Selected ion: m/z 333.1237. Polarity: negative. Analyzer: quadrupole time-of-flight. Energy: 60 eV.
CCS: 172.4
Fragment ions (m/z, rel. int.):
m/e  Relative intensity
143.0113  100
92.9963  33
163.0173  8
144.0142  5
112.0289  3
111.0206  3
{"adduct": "[M-H]-", "formula": "C15H18F4N2O2", "smiles": "NC(=O)C(C)(CC(C)C)NC(=O)c1cc(C(F)(F)F)ccc1F"}
